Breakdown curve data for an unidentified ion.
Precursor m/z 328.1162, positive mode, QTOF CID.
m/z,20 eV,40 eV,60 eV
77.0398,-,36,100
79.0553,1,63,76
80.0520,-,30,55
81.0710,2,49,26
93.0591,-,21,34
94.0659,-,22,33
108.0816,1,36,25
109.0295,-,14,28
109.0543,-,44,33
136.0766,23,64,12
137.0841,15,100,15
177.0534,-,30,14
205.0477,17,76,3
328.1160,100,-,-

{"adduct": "[M+H]+", "fragments": "205.0477 C9H8F3O2+, 177.0534 C8H8F3O+, 81.0710 C6H9+", "formula": "C16H16F3NO3", "smiles": "FC(F)(F)COc1ccc(OCc2noc3c2CCCC3)cc1"}
